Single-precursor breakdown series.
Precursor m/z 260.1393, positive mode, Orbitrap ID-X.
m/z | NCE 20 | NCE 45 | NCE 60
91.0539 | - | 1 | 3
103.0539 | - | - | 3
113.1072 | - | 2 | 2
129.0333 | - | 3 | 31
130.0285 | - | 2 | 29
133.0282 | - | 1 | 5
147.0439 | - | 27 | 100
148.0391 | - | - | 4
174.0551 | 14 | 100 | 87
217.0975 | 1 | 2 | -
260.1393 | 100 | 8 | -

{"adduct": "[M+H]+", "formula": "C14H17N3O2", "smiles": "C1CN(CCN2C(=O)c3ccccc3C2=O)CCN1"}
